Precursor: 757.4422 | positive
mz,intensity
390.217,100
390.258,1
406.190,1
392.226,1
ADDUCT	[2M+Na]+
FORMULA	C22H29N3O2
INSTRUMENT	Bruker timsTOF Pro 2
COLLISION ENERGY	40 eV
CCS	270.9
